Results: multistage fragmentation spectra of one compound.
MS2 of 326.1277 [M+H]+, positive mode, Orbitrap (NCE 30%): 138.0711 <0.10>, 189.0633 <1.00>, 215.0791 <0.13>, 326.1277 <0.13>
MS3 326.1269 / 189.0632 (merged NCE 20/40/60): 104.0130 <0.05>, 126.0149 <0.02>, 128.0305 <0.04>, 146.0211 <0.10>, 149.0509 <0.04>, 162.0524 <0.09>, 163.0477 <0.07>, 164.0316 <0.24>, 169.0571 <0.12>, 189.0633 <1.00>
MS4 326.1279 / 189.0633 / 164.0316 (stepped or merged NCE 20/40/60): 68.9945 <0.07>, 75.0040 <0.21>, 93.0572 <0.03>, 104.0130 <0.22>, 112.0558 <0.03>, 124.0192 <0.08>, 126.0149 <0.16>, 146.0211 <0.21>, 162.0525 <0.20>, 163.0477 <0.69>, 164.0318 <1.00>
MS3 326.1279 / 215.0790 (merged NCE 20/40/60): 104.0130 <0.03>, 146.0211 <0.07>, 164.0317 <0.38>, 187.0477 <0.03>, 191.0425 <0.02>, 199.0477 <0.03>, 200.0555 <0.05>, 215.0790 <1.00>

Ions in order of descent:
C16H16F4N3+, minus C8H8FN gives C8H8F3N2+
C16H16F4N3+, minus C6H6FN gives C10H10F3N2+
1. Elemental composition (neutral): C16H15F4N3
2. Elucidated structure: Fc1ccccc1N1CCN(c2cc(C(F)(F)F)ccn2)CC1
